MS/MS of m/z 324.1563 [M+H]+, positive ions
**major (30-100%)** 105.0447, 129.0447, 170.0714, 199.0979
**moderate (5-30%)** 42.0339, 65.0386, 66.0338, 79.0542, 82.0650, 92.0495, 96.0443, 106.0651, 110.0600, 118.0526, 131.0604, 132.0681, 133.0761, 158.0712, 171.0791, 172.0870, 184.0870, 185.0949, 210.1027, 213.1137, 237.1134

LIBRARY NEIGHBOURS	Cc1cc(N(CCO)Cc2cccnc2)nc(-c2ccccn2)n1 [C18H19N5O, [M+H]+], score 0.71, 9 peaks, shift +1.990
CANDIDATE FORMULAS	C16H17N7O (-1.3 ppm), C11H17F4N7 (+2.7 ppm), C13H26FN3OS2 (-3.4 ppm), C18H26ClNS (+4.9 ppm); 17 CHNOPSFCl formulas within 5 ppm
FORMULA	C16H17N7O
FRAGMENTS	210.1027 C13H12N3+, 199.0979 C11H11N4+, 170.0714 C10H8N3+, 158.0712 C9H8N3+, 105.0447 C6H5N2+
RDBE	12
SMILES	Cc1cc(N2CC(O)(c3cnnn3C)C2)nc(-c2ccccn2)n1
INSTRUMENT	Orbitrap ID-X
COLLISION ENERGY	NCE 60
